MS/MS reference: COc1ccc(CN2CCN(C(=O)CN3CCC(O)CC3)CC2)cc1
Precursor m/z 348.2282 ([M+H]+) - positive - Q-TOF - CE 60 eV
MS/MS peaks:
{"ions": [[77.0398, 93, "C6H5+"], [78.0476, 60, "C6H6+"], [91.0553, 95, "C7H7+"], [114.0920, 204, "C6H12NO+"], [121.0657, 1000, "C8H9O+"]]}
Ion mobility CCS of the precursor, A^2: 197.9
